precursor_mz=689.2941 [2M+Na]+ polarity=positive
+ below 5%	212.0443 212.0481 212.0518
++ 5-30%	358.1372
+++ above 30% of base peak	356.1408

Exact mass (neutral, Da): 333.1511. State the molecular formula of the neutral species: C17H23N3O2S. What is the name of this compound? N-(3,3-dimethyl-2,3-dihydro-1H-inden-1-yl)-1,3,5-trimethyl-1H-pyrazole-4-sulfonamide. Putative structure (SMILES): Cc1nn(C)c(C)c1S(=O)(=O)NC1CC(C)(C)c2ccccc21. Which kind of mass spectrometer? Bruker timsTOF Pro 2. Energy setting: 40 eV. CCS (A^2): 263.8.
